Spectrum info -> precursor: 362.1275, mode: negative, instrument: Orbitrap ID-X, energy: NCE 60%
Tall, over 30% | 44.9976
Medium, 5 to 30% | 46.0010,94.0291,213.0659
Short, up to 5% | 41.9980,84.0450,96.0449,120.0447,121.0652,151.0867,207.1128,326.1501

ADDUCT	[M+Cl]-
NEUTRAL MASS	327.1583
PRECURSOR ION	C18H21ClN3O3-
FRAGMENTS	213.0659 C12H9N2O2-; 94.0291 C5H4NO-
FORMULA	C18H21N3O3
GROUPS	amide; tertiary amine; benzene ring; pyridine; morpholine
SMILES	O=C(Nc1ccccc1)c1ccc(=O)n(CCN2CCOCC2)c1
NAME	1-[2-(MORPHOLIN-4-YL)ETHYL]-6-OXO-N-PHENYL-1,6-DIHYDROPYRIDINE-3-CARBOXAMIDE
